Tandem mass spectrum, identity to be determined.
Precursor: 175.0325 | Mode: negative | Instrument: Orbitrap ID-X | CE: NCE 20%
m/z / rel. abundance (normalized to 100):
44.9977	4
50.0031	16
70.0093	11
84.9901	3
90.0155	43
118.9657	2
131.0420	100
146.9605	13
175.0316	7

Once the [M-H]- adduct is accounted for, M = 175.0325 + 1.0073 = 176.0398 Da.
Formula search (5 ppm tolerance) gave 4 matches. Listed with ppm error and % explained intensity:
C6H6F2N2O2 +0.2 ppm, 91%
C7H10FO2P -2.7 ppm, 2%
C11H9Cl +2.8 ppm, 0%
Flag: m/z 131.0420 has no C7H10FO2P-derived formula; C6H6F2N2O2 gives C5H5F2N2-.
C6H6F2N2O2 was retained as the molecular formula: +0.2 ppm, RDBE 4, best fragment agreement.
Interpreting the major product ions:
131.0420 C5H5F2N2-, loss of carbon dioxide (CO2)
44.9977 CHO2-, loss of C5H4F2N2
Structure: Cc1cc(C(=O)O)n(C(F)F)n1 (C6H6F2N2O2).
